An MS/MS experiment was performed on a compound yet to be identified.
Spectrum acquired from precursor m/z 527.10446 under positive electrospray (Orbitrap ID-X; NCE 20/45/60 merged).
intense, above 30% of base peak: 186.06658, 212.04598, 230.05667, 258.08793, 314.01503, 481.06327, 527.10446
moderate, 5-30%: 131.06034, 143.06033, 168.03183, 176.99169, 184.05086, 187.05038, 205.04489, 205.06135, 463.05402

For [M+H]+ the neutral molecule weighs 527.10446 - 1.0073 = 526.0972.
Elemental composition C24H17ClF2N6O4 (+0.8 ppm, RDBE 18), picked from 341 formulas within 5 ppm.
Key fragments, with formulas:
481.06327 C22H12ClF2N6O3+, loss of ethanol (C2H6O)
212.04598 C11H6N3O2+, loss of C13H12ClF2N3O2
186.06658 C10H8N3O+, loss of C14H10ClF2N3O3
184.05086 C10H6N3O+, loss of C14H12ClF2N3O3
143.06033 C9H7N2+, loss of C15H11ClF2N4O4
Fragment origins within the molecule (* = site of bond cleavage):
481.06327 *C(=O)c1cnn(-c2ccccc2)c1NC(=O)c1cc2nc(-c3ccco3)cc(C(F)(F)Cl)n2n1
143.06033 *c1cnn(-c2ccccc2)c1*
Identification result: Mycro3 (C24H17ClF2N6O4) with SMILES CCOC(=O)c1cnn(-c2ccccc2)c1NC(=O)c1cc2nc(-c3ccco3)cc(C(F)(F)Cl)n2n1.
